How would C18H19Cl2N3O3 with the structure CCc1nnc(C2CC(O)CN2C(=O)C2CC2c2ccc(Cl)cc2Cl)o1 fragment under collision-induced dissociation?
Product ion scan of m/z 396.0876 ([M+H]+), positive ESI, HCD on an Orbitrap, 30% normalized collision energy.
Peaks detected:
Peak m/z,Height
86.0599,100
212.9871,82
68.0493,70
178.0181,59
177.0103,9
99.0552,9
184.1081,8
298.0400,6
